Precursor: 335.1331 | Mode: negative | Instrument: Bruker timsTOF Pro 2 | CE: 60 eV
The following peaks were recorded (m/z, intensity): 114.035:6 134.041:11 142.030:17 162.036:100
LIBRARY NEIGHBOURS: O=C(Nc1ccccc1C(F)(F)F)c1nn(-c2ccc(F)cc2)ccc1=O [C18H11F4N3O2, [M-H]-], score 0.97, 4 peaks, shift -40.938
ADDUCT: [M-H]-
NEUTRAL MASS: 336.1398
FORMULA: C16H18F2N4O2
RDBE: 9
SMILES: O=C(NCCCc1nc(=O)[nH][nH]1)C1(c2ccc(F)cc2F)CCC1
NAME: 1-(2,4-difluorophenyl)-N-[3-(5-oxo-2,5-dihydro-1H-1,2,4-triazol-3-yl)propyl]cyclobutane-1-carboxamide
